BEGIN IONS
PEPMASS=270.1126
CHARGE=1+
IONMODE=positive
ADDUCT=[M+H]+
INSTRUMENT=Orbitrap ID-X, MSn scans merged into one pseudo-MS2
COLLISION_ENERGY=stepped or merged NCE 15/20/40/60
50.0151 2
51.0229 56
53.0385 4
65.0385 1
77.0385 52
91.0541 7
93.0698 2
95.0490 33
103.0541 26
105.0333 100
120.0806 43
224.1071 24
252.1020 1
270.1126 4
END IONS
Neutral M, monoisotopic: 269.1052. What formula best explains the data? C16H15NO3. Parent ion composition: C16H16NO3+. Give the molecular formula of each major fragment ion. 224.1071 C15H14NO+; 120.0806 C8H10N+; 105.0333 C7H5O+; 103.0541 C8H7+; 77.0385 C6H5+. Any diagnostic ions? 120.0806 = phenylalanine immonium; 105.0333 = benzoyl; 91.0541 = benzyl/tropylium; 77.0385 = phenyl. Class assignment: Organic acids and derivatives / Carboxylic acids and derivatives. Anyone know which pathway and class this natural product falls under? Amino acids and Peptides > Small peptides > Dipeptides. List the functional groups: carboxylic acid; amide; benzene ring. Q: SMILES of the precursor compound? O=C(O)C(Cc1ccccc1)NC(=O)c1ccccc1. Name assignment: N-Benzoyl-l-phenylalanine. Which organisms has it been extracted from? Penicillium brevicompactum.
